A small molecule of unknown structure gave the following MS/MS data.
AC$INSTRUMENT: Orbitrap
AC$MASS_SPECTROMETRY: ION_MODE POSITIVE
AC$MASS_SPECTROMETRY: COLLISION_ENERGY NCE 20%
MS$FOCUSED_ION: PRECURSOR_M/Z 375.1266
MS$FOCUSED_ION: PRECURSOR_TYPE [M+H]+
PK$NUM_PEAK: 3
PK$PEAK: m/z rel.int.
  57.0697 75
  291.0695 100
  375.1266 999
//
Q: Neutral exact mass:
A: 374.1197
Q: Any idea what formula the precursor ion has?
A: C20H21ClFN2O2+
Q: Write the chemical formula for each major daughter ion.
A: 291.0695 C15H13ClFN2O+, 57.0697 C4H9+
Q: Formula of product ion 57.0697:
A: C4H9+
Q: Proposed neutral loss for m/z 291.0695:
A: C5H8O
Q: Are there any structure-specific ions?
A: 57.0697 = butyl cation
Q: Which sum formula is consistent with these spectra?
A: C20H20ClFN2O2
Q: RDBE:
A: 11
Q: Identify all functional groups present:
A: amide; benzene ring; aryl fluoride; aryl chloride
Q: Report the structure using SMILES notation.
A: CC(C)(C)C(=O)N1CCc2ccc(NC(=O)c3ccc(F)cc3Cl)cc21
